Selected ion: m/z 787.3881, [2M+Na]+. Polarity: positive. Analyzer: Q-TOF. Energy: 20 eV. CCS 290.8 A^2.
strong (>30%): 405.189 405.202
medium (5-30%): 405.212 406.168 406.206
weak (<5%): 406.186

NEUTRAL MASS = 382.2005
FORMULA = C21H26N4O3
PRECURSOR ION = C42H52N8NaO6+
FRAGMENTS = 405.189 C21H26N4NaO3+
